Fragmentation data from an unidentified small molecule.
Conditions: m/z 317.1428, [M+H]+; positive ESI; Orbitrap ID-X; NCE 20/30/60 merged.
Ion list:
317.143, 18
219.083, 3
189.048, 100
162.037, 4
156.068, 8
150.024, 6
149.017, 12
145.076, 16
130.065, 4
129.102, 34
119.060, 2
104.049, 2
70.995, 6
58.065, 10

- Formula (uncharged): C16H20N4OS
- What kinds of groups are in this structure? lactam, tertiary amine, aniline nitrogen, benzene ring, thiazole
- Proposed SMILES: C1(N(C)Cc2csc(Nc3ccccc3)n2)CCN(C)C1=O
